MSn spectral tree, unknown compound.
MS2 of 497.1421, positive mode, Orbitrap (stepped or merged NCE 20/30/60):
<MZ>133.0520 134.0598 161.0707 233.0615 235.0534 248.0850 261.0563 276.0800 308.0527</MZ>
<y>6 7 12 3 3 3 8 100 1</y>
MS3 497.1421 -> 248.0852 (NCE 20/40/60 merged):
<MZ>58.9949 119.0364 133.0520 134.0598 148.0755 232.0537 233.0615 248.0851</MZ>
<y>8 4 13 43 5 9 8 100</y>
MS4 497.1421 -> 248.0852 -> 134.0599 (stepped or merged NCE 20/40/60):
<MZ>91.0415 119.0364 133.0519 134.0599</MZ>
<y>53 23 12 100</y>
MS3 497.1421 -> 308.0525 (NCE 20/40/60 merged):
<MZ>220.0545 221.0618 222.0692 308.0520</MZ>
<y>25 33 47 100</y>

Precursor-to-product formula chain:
C23H25N6O3S2+ -(C11H11N3O2S)-> C12H14N3OS+
C23H25N6O3S2+ -(C10H11N3O)-> C13H14N3O2S2+
{"adduct": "[M+H]+", "formula": "C23H24N6O3S2", "smiles": "COc1ccc(-c2nnc(SCC(=O)CSc3nnc(-c4ccc(OC)cc4)n3C)n2C)cc1"}
